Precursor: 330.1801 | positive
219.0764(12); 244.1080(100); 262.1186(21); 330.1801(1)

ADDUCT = [M+H]+
CANDIDATE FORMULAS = C14H27F3NO2P (-1.0 ppm), C18H26ClF2N (+1.9 ppm), C18H23N3O3 (-3.4 ppm); 17 CHNOPSFCl formulas within 5 ppm
FORMULA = C18H23N3O3
SMILES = CCC1(C)COCCN1C(=O)c1cc(=O)n(-c2ccc(C)cc2)[nH]1
INSTRUMENT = Orbitrap ID-X
COLLISION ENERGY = NCE 20
